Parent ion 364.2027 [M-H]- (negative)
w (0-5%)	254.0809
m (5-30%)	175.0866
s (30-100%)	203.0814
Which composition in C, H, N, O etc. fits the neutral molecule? C22H27N3O2. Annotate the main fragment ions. 203.0814 C11H11N2O2-; 175.0866 C10H11N2O-. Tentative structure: CCC(C)c1ccccc1N1CC(C(=O)NCc2ccc(C)nc2)CC1=O. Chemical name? 1-[2-(butan-2-yl)phenyl]-N-[(6-methylpyridin-3-yl)methyl]-5-oxopyrrolidine-3-carboxamide. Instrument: Bruker timsTOF Pro 2. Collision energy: 20/40 eV combined. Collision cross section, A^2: 206.0.
